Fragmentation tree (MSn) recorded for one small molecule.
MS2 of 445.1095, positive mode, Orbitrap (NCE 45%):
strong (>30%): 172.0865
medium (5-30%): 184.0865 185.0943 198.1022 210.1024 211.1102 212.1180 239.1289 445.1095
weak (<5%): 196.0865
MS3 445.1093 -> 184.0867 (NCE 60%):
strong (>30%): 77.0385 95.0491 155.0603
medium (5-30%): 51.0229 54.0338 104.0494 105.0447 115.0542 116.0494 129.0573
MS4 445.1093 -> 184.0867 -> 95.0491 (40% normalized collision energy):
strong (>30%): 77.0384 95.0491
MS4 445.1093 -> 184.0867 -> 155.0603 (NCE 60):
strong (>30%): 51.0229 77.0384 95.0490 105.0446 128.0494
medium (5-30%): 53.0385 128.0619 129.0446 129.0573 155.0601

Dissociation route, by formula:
C21H22ClN4O3S+ -(C10H12ClNO3S)-> C11H10N3+ -(CH3N)-> C10H7N2+
Adduct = [M+H]+
Formula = C21H21ClN4O3S
Smiles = COc1ccc(Cl)cc1S(=O)(=O)N1CCN(c2ccc(-c3ccccc3)nn2)CC1
